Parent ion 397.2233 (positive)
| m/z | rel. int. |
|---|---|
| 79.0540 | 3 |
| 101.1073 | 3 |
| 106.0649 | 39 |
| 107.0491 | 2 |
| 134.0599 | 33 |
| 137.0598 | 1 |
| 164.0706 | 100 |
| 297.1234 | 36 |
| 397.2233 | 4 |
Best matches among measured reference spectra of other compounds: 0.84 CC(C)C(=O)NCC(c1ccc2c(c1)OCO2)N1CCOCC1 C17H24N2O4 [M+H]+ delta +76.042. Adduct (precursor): [M+H]+. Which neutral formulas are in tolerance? C22H28N4O3 (-0.3 ppm), C22H36O2S2 (+0.9 ppm), C17H31F3N4OS (-2.6 ppm), C17H37ClN4S2 (+3.0 ppm); 32 CHNOPSFCl formulas within 5 ppm. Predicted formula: C22H28N4O3. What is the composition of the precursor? C22H29N4O3+. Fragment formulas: 297.1234 C17H17N2O3+; 164.0706 C9H10NO2+; 134.0599 C8H8NO+; 106.0649 C7H8N+; 79.0540 C6H7+. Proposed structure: C(=O)(NCC(c1ccc2c(c1)OCO2)N1CCN(C)CC1)Nc1ccc(C)cc1. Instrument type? Orbitrap ID-X. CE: stepped or merged NCE 15/20/30/60.
